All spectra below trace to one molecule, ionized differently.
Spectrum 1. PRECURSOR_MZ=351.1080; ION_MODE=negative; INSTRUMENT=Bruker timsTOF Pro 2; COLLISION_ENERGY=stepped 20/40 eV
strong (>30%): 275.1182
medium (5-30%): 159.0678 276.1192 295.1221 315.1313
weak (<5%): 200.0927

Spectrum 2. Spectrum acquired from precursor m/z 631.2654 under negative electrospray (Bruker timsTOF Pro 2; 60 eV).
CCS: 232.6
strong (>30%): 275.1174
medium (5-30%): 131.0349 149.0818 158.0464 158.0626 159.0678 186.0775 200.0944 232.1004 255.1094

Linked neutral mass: 316.1386 from 351.1080 as [M+Cl]-; 316.1363 from 631.2654 as [2M-H]-
1. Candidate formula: C11H15F3N8
2. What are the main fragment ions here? from the [2M-H]- precursor, 275.1174 C11H12FN8-; 159.0678 C8H7N4-; 149.0818 C7H9N4-
3. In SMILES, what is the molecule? FC(F)(F)Cn1nnnc1CN1CCCCC1c1nc[nH]n1
4. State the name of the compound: 2-(1H-1,2,4-triazol-3-yl)-1-{[1-(2,2,2-trifluoroethyl)-1H-1,2,3,4-tetrazol-5-yl]methyl}piperidine
